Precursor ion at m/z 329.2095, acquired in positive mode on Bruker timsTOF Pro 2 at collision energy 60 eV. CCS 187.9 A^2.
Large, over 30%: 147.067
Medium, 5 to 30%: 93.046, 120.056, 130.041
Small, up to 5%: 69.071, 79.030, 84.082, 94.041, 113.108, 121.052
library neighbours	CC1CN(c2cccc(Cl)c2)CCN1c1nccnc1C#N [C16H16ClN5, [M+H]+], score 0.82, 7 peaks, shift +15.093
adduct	[M+H]+
formula	C17H24N6O
fragments	147.067 C7H7N4+; 120.056 C6H6N3+; 93.046 C5H5N2+
rdbe	9
smiles	N1(C(=O)C2CCCC2)CCN(CCNc2nccnc2C#N)CC1
name	3-{[2-(4-cyclopentanecarbonylpiperazin-1-yl)ethyl]amino}pyrazine-2-carbonitrile
